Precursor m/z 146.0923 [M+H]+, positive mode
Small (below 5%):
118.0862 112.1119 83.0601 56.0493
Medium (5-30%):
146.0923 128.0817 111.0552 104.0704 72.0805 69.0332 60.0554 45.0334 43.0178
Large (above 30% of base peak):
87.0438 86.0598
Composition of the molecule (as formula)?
C5H11N3O2
Fragment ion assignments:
111.0552 C5H7N2O+, 87.0438 C4H7O2+, 86.0598 C4H8NO+, 72.0805 C4H10N+, 69.0332 C4H5O+, 60.0554 CH6N3+, 45.0334 C2H5O+, 43.0178 C2H3O+
Which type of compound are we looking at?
Amino acids, peptides, and analogues
Predicted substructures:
carboxylic acid; guanidine
What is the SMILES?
NC(N)=NCCCC(=O)O
What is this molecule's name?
4-Guanidinobutyric acid
Instrument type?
Orbitrap ID-X
Collision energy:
30% (normalized)
